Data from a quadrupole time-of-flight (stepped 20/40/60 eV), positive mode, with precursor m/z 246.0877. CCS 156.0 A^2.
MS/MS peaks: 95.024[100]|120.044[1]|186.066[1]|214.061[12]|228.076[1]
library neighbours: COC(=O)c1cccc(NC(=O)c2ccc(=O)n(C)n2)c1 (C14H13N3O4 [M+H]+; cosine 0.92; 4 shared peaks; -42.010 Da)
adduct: [M+H]+
formula: C12H11N3O3
fragments: 214.061 C11H8N3O2+; 95.024 C4H3N2O+
smiles: COC(=O)c1cccc(NC(=O)c2cc[nH]n2)c1
